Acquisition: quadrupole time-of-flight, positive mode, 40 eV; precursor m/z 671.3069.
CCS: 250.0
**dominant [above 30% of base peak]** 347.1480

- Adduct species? [2M+Na]+
- What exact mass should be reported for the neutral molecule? 324.1586
- Give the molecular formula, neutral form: C18H20N4O2
